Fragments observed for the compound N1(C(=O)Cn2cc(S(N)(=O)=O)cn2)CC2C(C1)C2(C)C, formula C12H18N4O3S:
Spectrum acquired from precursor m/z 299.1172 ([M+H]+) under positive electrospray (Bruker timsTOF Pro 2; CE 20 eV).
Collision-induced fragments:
m/z, norm. int., assignment
95.0861, 0.11, C7H11+
160.0182, 0.18, 
188.0134, 0.05, C5H6N3O3S+
200.0135, 0.04, C6H6N3O3S+
205.0400, 0.06, C5H9N4O3S+
217.0399, 1.00, C6H9N4O3S+
282.0914, 0.40, C12H16N3O3S+
299.1180, 0.22, C12H19N4O3S+
Ion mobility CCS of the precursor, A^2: 237.3
